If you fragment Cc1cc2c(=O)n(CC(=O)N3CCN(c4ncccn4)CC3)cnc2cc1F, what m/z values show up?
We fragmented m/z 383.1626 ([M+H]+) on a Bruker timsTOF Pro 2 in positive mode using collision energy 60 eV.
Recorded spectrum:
# MZ	INTENSITY
161.0515	100
162.0354	32
191.0621	17
134.0409	10
122.0715	7
164.0509	5
148.0874	3
107.0294	3
Collision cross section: 182.5
